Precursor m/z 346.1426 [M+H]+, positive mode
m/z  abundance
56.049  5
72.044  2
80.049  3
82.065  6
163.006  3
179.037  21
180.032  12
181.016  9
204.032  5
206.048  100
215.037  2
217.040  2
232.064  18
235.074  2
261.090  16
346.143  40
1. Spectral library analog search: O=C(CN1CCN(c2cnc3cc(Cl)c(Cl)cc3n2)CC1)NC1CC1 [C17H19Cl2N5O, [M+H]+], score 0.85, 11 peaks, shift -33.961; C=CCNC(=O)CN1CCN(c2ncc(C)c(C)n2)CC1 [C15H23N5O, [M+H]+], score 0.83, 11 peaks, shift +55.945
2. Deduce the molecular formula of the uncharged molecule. C17H20ClN5O
3. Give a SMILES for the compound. O=C(CN1CCN(c2ccc3cc(Cl)cnc3n2)CC1)NC1CC1
4. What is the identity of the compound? 2-[4-(6-chloro-1,8-naphthyridin-2-yl)piperazin-1-yl]-N-cyclopropylacetamide
5. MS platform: Orbitrap ID-X
6. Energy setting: NCE 20/30/60 merged
